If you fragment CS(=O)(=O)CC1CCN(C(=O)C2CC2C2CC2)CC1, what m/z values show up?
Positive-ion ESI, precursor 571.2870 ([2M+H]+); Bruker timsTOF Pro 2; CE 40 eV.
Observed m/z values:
109.0646 = 73 | 178.0892 = 323 | 204.0677 = 130 | 286.1465 = 999
